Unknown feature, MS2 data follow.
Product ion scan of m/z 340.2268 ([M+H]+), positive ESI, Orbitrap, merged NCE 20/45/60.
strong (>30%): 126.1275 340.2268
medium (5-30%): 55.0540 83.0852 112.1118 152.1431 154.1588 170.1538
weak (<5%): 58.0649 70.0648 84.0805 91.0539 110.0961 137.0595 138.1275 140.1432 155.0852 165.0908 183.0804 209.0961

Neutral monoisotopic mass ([M+H]+): 340.2268 - 1.0073 = 339.2195 Da
Entry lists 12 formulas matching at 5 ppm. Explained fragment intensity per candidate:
C22H29NO2 -0.9 ppm, 100%
C13H31FN5O2P -1.2 ppm, 90%
C19H30FNO3 -4.3 ppm, 94%
Fragments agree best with C22H29NO2, which has 9 rings plus double bonds and a -0.9 ppm error.
Reading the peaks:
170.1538 C10H20NO+, loss of C12H10O
154.1588 C10H20N+, loss of C12H10O2
152.1431 C10H18N+, loss of C12H12O2
126.1275 C8H16N+, loss of C14H14O2
112.1118 C7H14N+, loss of C15H16O2
83.0852 C6H11+, loss of C16H19NO2
55.0540 C4H7+, loss of C18H23NO2
Parts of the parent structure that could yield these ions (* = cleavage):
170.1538 *CC(O)CN1CC(C)CC(C)C1
154.1588 *CC(*)CN1CC(C)CC(C)C1
152.1431 *CC(*)CN1CC(C)CC(C)C1
126.1275 *CN1CC(C)CC(C)C1
Structure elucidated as CC1CC(C)CN(CC(O)COc2ccc(-c3ccccc3)cc2)C1; its formula is C22H29NO2.
Some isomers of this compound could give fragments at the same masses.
